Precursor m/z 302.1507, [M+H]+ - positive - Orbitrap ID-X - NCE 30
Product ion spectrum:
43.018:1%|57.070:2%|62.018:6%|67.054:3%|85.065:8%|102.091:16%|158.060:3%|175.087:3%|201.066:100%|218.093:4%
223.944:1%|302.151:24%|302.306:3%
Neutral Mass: 301.1426
Precursor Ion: C16H20N3O3+
Formula: C16H19N3O3
Rdbe: 9
Smiles: O=C(NCc1cncc(-c2ccoc2)c1)NC1CCOCC1
